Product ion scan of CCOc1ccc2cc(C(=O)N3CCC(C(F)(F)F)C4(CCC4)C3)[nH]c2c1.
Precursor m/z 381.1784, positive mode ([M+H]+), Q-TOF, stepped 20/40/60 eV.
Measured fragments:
105.0337:12[C7H5O+] 109.0451:3[C7H6F+] 115.0381:11 122.0970:4[C8H12N+] 132.0450:13 135.0432:11 152.0875:6[C9H11FN+] 153.0951:3[C9H12FN+] 154.0478:4[C5H7F3NO+] 160.0397:18[C9H6NO2+] 160.0765:6 164.0689:7[C7H9F3N+] 172.0939:4 178.0849:3[C8H11F3N+] 188.0713:62[C11H10NO2+] 192.1004:18[C9H13F3N+] 200.0890:32 202.0850:7[C10H11F3N+] 220.0953:53[C10H13F3NO+] 381.1797:100[C20H24F3N2O2+]
